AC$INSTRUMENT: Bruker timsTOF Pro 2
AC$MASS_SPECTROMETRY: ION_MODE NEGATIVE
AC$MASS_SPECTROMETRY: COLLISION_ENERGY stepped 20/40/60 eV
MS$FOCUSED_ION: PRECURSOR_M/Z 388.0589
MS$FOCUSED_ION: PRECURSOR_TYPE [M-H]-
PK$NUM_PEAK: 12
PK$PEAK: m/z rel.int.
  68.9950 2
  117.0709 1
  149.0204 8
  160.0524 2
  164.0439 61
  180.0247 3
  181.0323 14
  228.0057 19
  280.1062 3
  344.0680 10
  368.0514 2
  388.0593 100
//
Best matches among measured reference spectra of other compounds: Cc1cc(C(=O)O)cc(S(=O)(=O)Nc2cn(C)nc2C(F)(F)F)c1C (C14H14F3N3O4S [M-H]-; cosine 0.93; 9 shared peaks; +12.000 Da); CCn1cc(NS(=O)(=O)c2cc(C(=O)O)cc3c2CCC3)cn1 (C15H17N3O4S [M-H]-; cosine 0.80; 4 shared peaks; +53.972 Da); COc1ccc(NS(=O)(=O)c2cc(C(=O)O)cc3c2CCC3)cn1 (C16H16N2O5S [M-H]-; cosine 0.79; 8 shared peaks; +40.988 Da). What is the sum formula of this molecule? C15H14F3N3O4S. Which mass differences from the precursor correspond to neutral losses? CO2 (carbon dioxide) to 344.0680. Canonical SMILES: c1(S(=O)(=O)Nc2cn(C)nc2C(F)(F)F)cc(C(=O)O)cc2c1CCC2.
